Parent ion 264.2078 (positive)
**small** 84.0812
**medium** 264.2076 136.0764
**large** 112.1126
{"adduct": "[M+H]+", "formula": "C15H25N3O", "fragments": "136.0764 C8H10NO+; 112.1126 C7H14N+", "smiles": "CCOc1ncccc1CNC1CCCN(CC)C1", "instrument": "Bruker timsTOF Pro 2", "collision_energy": "20 eV", "ccs": "162.5"}
